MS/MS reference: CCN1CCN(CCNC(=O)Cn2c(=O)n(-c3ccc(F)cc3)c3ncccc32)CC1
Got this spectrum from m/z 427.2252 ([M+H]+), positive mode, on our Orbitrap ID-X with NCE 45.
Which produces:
abundant | 242.0722 / 313.1094
less abundant | 115.1228 / 141.1384 / 427.2247
low abundance | 84.0806 / 72.0806 / 158.1649
